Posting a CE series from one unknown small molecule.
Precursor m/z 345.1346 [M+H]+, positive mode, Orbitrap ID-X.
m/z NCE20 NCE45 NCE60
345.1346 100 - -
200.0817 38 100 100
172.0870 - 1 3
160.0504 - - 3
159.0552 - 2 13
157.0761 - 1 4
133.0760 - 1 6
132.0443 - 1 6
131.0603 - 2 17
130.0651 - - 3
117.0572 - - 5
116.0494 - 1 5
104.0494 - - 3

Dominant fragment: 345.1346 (C20H17N4O2+) at low energy, 200.0817 (C11H10N3O+) at high energy.
fragments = 200.0817 C11H10N3O+; 159.0552 C9H7N2O+
formula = C20H16N4O2
smiles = Cc1cc(NC(=O)c2cc(-c3ccccc3)on2)n(-c2ccccc2)n1
